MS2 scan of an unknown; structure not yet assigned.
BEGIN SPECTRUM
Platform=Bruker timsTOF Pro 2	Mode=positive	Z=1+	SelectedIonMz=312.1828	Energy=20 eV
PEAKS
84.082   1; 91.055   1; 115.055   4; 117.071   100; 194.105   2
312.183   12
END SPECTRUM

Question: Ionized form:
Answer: [M+H]+
Question: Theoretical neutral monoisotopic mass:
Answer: 311.1746
Question: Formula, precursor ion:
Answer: C17H22N5O+
Question: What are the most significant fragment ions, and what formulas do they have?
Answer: 117.071 C9H9+, 115.055 C9H7+
Question: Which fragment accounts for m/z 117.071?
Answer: C9H9+
Question: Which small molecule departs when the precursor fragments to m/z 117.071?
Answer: C8H13N5O
Question: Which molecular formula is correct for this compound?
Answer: C17H21N5O
Question: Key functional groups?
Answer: amide, tertiary amine, benzene ring, piperidine
Question: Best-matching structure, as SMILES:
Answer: NC(=O)c1ncn(C2CCCN(CC=Cc3ccccc3)C2)n1
Question: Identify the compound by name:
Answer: 1-[1-(3-phenylprop-2-en-1-yl)piperidin-3-yl]-1H-1,2,4-triazole-3-carboxamide
